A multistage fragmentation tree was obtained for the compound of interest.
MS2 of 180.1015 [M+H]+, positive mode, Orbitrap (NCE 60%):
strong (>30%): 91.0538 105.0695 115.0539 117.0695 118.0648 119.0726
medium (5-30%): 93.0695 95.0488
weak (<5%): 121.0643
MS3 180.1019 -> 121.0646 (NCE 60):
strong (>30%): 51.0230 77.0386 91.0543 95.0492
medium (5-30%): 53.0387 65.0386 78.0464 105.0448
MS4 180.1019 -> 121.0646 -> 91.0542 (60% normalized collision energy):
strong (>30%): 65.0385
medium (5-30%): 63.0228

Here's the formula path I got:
C10H14NO2+ -(C2H5NO)-> C8H9O+ -(CH2O)-> C7H7+
- Which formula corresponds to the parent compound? C10H13NO2
- Please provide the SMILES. Cc1ccc(CC(N)C(=O)O)cc1
